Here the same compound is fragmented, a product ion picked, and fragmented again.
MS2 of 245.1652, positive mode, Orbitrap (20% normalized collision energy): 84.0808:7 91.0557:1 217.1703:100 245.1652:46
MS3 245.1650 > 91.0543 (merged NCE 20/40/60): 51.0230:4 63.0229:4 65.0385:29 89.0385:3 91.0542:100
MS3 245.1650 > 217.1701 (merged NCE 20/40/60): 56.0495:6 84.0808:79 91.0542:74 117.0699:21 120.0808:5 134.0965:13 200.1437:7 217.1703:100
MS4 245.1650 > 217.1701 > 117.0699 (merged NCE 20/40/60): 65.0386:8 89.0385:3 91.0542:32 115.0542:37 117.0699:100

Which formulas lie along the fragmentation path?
C15H21N2O+ -(C8H14N2O)-> C7H7+
C15H21N2O+ -(CO)-> C14H21N2+ -(C5H12N2)-> C9H9+
Adduct: [M+H]+
Formula: C15H20N2O
Smiles: O=C1NC(Cc2ccccc2)CN2CCCCC12
Name: Verruculotoxin
